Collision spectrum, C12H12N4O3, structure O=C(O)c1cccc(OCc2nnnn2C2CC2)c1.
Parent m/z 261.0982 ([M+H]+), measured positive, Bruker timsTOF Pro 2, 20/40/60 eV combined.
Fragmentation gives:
strong (>30%): 160.0409 243.0872
medium (5-30%): 77.0385 79.0550 92.0267 93.0300 95.0500 95.0607 123.0439 133.0281 151.0392 151.0503
Collision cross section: 219.9
